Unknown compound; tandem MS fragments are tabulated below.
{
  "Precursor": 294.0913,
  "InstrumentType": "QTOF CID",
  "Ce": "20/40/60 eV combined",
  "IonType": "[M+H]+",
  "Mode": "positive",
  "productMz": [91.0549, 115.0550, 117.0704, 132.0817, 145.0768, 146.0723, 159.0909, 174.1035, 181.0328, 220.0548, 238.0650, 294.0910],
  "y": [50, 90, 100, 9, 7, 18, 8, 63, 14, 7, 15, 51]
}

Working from [M+H]+: M = 294.0913 - 1.0073 = 293.0840 Da.
42 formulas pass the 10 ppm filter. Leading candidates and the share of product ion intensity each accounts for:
C13H15N3O3S +2.1 ppm, 100%
C9H14F2N5O2P -4.4 ppm, 96%
C15H16ClNO3 +7.3 ppm, 96%
C14H16NO4P +7.9 ppm, 96%
Discriminating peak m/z 181.0328: C13H15N3O3S explains as C9H9O2S+; C15H16ClNO3 has no candidate.
Fragment-based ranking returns C13H15N3O3S; error = +2.1 ppm, RDBE = 8.
Fragment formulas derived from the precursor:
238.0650 C10H12N3O2S+, loss of C3H4O
220.0548 C10H10N3OS+, loss of C3H6O2
181.0328 C9H9O2S+, loss of C4H7N3O
117.0704 C9H9+, loss of C4H7N3O3S
115.0550 C9H7+, loss of C4H9N3O3S
91.0549 C7H7+, loss of C6H9N3O3S; benzyl/tropylium
The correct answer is N-(5-ethyl-1,2,4-oxadiazol-3-yl)-2,3-dihydro-1H-indene-5-sulfonamide, C13H15N3O3S, SMILES CCc1nc(NS(=O)(=O)c2ccc3c(c2)CCC3)no1.
